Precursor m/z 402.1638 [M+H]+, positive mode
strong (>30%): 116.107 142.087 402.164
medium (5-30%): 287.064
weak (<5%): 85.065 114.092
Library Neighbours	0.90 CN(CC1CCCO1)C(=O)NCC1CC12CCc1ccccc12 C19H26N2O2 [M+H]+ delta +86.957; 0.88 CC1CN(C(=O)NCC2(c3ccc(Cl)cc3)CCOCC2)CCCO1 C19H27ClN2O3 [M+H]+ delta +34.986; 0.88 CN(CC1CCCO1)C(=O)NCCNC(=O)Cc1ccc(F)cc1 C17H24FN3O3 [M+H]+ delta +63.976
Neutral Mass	401.1562
Candidate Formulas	C18H22F3N3O4 (+0.7 ppm), C16H19F4N7O (-5.5 ppm), C13H29ClN5O5P (-7.4 ppm), C10H23F4N5O7 (+7.9 ppm), C17H30ClF2NO3S (-9.4 ppm); 114 CHNOPSFCl formulas within 10 ppm
Formula	C18H22F3N3O4
Rdbe	8
Groups	lactam, urea, benzene ring, trifluoromethyl
Smiles	CN(C(=O)NC1CCN(c2cccc(OC(F)(F)F)c2)C1=O)C1CCCOC1
Instrument	Bruker timsTOF Pro 2
Collision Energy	20 eV
Ccs	192.4
